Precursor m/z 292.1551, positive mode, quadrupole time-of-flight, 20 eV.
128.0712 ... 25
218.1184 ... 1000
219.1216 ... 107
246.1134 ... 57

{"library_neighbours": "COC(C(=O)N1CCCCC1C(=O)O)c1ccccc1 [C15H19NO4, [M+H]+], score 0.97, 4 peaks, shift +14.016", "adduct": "[M+H]+", "formula": "C16H21NO4", "smiles": "c1cccc(C(OCC)C(=O)N2CCC(C(=O)O)CC2)c1"}
